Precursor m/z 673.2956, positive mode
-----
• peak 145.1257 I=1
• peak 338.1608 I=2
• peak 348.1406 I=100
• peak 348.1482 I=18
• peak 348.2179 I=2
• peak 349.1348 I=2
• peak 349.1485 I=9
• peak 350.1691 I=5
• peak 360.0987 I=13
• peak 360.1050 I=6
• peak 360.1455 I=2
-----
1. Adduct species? [2M+Na]+
2. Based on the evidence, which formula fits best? C17H19N5O2
3. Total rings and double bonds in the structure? 11
4. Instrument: Bruker timsTOF Pro 2
5. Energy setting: 40 eV
6. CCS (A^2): 251.5
